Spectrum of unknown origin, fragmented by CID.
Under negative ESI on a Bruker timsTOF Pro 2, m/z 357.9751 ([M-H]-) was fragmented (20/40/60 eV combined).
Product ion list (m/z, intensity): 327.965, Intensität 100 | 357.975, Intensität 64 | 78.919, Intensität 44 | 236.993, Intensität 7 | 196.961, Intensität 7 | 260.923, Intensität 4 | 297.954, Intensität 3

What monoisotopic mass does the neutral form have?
358.9827
Parent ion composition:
C13H13BrNO4S-
Note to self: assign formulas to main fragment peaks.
327.965 C12H11BrNO3S-, 196.961 C8H6BrO-, 78.919 Br-
Composition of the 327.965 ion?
C12H11BrNO3S-
Losses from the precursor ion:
CH2O (formaldehyde) to 327.965
Which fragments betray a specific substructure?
78.919 = bromide
So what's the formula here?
C13H14BrNO4S
double_bond_equivalents:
7
Which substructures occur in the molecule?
sulfonamide; benzene ring; aryl bromide
Candidate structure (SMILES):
O=S(=O)(NC1C2COCC21)c1cc(Br)cc2c1OCC2
